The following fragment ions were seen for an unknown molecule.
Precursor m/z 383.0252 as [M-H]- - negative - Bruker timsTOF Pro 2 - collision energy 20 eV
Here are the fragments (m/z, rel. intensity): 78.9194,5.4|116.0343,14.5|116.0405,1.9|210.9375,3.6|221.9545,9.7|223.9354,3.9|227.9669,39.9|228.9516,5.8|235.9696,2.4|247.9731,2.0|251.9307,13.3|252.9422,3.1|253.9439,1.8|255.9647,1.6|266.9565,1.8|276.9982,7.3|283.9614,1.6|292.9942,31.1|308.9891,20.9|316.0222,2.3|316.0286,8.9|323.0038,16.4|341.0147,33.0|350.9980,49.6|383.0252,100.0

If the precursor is [M-H]-, then M = 383.0252 + 1.0073 = 384.0325 Da.
The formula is C15H17BrN2O5 (+1.0 ppm, RDBE 8).
Sub-formulas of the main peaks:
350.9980 C14H12BrN2O4-, loss of methanol (CH4O)
341.0147 C13H14BrN2O4-, loss of ketene (C2H2O)
323.0038 C13H12BrN2O3-, loss of C2H4O2
308.9891 C12H10BrN2O3-, loss of C3H6O2
292.9942 C12H10BrN2O2-, loss of C3H6O3
251.9307 C9H3BrNO3-, loss of C6H13NO2
227.9669 C8H7BrNO2-, loss of C7H9NO3
Rough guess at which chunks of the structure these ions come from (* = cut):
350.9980 *C(=O)c1ccc(Br)cc1NC(=O)COC1CN(C(C)=O)C1
341.0147 *N1CC(OCC(=O)Nc2cc(Br)ccc2C(=O)OC)C1
323.0038 *c1ccc(Br)cc1NC(=O)COC1CN(C(C)=O)C1
227.9669 *Nc1cc(Br)ccc1C(=O)OC
Spectrum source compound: COC(=O)c1ccc(Br)cc1NC(=O)COC1CN(C(C)=O)C1, C15H17BrN2O5.
